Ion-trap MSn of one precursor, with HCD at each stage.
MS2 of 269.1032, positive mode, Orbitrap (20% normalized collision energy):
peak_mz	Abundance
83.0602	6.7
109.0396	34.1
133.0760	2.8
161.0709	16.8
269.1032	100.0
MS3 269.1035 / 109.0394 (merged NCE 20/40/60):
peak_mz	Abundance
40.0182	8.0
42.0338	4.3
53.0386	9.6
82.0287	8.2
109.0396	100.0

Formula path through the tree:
C14H13N4O2+, minus C9H8N2O gives C5H5N2O+
Q: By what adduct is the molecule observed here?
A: [M+H]+
Q: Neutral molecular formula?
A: C14H12N4O2
Q: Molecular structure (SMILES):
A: Cc1[nH]ncc1C(=O)Nc1cccc(-c2cnco2)c1
